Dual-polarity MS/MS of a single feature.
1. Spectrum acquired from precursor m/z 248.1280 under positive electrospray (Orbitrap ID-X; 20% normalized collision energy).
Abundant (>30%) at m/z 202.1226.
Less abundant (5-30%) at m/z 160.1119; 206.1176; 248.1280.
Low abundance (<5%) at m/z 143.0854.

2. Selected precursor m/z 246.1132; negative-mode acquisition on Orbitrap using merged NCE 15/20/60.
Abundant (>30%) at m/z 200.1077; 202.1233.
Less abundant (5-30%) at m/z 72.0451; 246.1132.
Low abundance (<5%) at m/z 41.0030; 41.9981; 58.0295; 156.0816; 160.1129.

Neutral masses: 247.1207 from 248.1280 as [M+H]+, 247.1205 from 246.1132 as [M-H]-.
{"formula": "C14H17NO3", "fragments": "from the [M-H]- precursor, 202.1233 C13H16NO-, 200.1077 C13H14NO-, 72.0451 C3H6NO-, 58.0295 C2H4NO-, 41.0030 C2HO-", "name": "1-acetyl-4-phenylpiperidine-4-carboxylic acid", "smiles": "CC(=O)N1CCC(C(=O)O)(c2ccccc2)CC1"}
